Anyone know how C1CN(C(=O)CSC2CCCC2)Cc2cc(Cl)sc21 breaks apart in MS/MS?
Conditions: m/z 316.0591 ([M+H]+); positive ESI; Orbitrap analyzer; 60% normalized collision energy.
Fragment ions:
# mass/charge;Rel. Int.;Annotation
156.9869;1.00;C7H6ClS+
144.9869;0.83;C6H6ClS+
122.0181;0.51;C7H6S+
69.0695;0.38;C5H9+
174.0137;0.24;C7H9ClNS+
121.0103;0.21;C7H5S+
67.0538;0.17;C5H7+
130.9713;0.12;C5H4ClS+
104.0160;0.12;C3H6NOS+
125.0051;0.08;C6H5OS+
46.9948;0.08;CH3S+
139.0445;0.08;C7H9NS+
138.0369;0.07;C7H8NS+
41.0384;0.06;C3H5+
97.0102;0.04;C5H5S+
109.0103;0.04;C6H5S+
115.0573;0.04;C6H11S+
110.0181;0.04;C6H6S+
91.0538;0.03;
111.0259;0.03;C6H7S+
